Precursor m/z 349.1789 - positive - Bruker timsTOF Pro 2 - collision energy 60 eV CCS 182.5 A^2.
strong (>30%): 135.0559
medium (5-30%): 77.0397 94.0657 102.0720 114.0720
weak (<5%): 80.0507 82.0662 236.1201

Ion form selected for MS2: [M+H]+
So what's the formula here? C16H21FN6O2
What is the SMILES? Cc1nc(CN2CC(F)CC2CNC(=O)c2n[nH]c3c2CCC3)no1
